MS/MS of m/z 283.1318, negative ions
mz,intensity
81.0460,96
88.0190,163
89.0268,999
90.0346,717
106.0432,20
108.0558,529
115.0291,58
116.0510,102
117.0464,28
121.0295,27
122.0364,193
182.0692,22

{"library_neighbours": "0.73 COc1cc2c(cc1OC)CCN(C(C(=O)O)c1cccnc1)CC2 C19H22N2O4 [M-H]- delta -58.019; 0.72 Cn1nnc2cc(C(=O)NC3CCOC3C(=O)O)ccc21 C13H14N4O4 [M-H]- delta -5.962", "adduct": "[M-H]-", "formula": "C14H16N6O", "fragments": "122.0364 C5H4N3O-; 115.0291 C7H3N2-; 108.0558 C5H6N3-; 81.0460 C4H5N2-", "rdbe": "10", "smiles": "O=C(Nc1cc(C)nn1C)c1ccc2c(c1)nnn2CC", "name": "N-(1,3-dimethyl-1H-pyrazol-5-yl)-1-ethyl-1H-1,2,3-benzotriazole-5-carboxamide", "instrument": "Bruker timsTOF Pro 2", "collision_energy": "60 eV", "ccs": "174.1"}
